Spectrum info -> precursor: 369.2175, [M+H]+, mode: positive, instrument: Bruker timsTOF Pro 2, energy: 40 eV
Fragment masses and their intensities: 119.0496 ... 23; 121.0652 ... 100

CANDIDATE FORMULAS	C22H28N2O3 (+0.6 ppm), C17H29ClN6O (+3.0 ppm), C15H33FN4OS2 (+6.1 ppm), C10H25F5N8O (+8.4 ppm), C19H32N2O3S (-8.5 ppm); 46 CHNOPSFCl formulas within 10 ppm
FORMULA	C22H28N2O3
FRAGMENTS	121.0652 C8H9O+, 119.0496 C8H7O+
GROUPS	amide, methoxy, benzene ring
SMILES	COc1ccc(CN(C)C(=O)C(NC(=O)c2cccc(C)c2)C(C)C)cc1
